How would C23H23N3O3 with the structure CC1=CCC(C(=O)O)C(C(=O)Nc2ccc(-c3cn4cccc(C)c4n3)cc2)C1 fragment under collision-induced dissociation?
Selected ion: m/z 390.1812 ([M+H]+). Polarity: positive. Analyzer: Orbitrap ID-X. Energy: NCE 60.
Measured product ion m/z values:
Abundant: [222.102 [C14H12N3+] 223.110 [C14H13N3+] 224.118 [C14H14N3+] 304.108 [C18H14N3O2+]]
Less abundant: [250.097 [C15H12N3O+] 276.113 [C17H14N3O+] 322.118 [C18H16N3O3+]]
